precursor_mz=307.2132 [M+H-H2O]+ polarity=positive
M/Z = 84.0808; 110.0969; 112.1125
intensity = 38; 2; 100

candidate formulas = C9H28N10OS (-1.0 ppm), C16H28N4O3 (+1.1 ppm), C14H33N2O4P (-4.0 ppm), C14H27F3N4O (+8.6 ppm); 17 CHNOPSFCl formulas within 10 ppm
formula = C16H28N4O3
precursor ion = C16H27N4O2+
fragments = 112.1125 C7H14N+, 84.0808 C5H10N+
groups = amide; lactam; urea
smiles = CC(NC(=O)NCCCN1CCCC1=O)C(=O)NC1CCCC1
instrument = Bruker timsTOF Pro 2
collision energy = 60 eV
ccs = 170.4
